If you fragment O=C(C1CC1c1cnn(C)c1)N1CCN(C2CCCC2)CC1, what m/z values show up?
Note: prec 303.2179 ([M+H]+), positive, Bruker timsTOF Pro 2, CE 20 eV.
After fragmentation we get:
```text
303.2187	100
149.0715	56
155.1548	40
260.1767	9
121.0764	6
235.1565	5
```
Ion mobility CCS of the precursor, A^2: 182.8
